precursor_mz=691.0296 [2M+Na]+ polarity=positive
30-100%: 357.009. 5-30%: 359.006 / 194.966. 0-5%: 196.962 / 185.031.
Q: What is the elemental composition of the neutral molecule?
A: C13H10N4O3S2
Q: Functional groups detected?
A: thioether, benzene ring
Q: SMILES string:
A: Cc1nnc(SCc2nc(-c3ccc4c(c3)OCO4)no2)s1
Q: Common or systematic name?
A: 3-(1,3-dioxaindan-5-yl)-5-{[(5-methyl-1,3,4-thiadiazol-2-yl)sulfanyl]methyl}-1,2,4-oxadiazole
Q: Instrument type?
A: Bruker timsTOF Pro 2
Q: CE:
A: 20/40/60 eV combined
Q: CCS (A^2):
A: 229.8
